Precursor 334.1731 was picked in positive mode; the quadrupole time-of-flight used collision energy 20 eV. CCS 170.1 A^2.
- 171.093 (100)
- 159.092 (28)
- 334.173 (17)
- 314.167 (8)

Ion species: [M+H]+. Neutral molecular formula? C18H21F2N3O. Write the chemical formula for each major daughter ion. 314.167 C18H21FN3O+. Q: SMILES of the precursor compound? Cc1cc(-n2cccn2)ccc1CNC(=O)CC1CCC(F)(F)C1.
